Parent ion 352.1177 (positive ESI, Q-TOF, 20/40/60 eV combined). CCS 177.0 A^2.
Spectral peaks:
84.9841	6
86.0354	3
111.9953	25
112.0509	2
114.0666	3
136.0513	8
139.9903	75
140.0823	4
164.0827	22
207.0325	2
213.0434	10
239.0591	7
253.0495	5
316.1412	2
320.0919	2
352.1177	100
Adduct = [M+H]+
Neutral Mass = 351.1098
Precursor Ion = C15H19ClN5O3+
Fragments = 239.0591 C11H12ClN2O2+, 213.0434 C9H10ClN2O2+, 164.0827 C8H10N3O+, 140.0823 C6H10N3O+, 139.9903 C6H3ClNO+, 136.0513 C6H6N3O+, 114.0666 C4H8N3O+, 111.9953 C5H3ClN+
Formula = C15H18ClN5O3
Rdbe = 9
Groups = amide, methoxy, pyridine, pyrrolidine, aryl chloride
Smiles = c1(=O)[nH]nc(C2CC(OC)CN2C(=O)c2ccncc2Cl)n1CC
